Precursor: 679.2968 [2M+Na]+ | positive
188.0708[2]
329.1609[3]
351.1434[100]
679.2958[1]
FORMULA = C17H20N4O3
FRAGMENTS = 351.1434 C17H20N4NaO3+
SMILES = Cc1noc(C(C)(C)NC(=O)c2ccc(N3CCCC3=O)cc2)n1
INSTRUMENT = Bruker timsTOF Pro 2
COLLISION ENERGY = stepped 20/40/60 eV
CCS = 247.7
